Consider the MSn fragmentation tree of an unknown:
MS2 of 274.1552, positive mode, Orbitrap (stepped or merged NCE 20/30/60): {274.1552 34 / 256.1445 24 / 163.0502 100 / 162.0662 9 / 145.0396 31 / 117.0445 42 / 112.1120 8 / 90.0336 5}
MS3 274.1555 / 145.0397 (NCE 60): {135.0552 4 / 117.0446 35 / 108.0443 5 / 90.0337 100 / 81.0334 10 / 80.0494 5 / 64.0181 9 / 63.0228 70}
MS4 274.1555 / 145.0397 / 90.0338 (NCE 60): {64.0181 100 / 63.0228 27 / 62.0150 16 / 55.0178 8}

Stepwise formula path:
C15H20N3O2+, minus C7H15NO gives C8H5N2O+, minus C2HNO gives C6H4N+
State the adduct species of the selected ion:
[M+H]+
Anyone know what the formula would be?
C15H19N3O2
Proposed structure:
O=C(NCC(O)C1CCCC1)c1cc2cccnc2[nH]1
